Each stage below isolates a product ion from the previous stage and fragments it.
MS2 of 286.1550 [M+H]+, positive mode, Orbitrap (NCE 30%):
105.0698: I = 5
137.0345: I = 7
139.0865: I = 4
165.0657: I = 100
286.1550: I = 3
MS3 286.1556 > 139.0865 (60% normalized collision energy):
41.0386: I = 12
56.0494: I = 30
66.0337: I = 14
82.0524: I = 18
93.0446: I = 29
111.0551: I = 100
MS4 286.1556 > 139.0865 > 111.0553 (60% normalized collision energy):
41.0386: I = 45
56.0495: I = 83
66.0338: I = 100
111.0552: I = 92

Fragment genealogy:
C16H20N3O2+ -(C9H9NO)-> C7H11N2O+ -(C2H4)-> C5H7N2O+
{"formula": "C16H19N3O2", "smiles": "CCn1cc(NC(=O)NC(C)c2ccccc2)ccc1=O"}
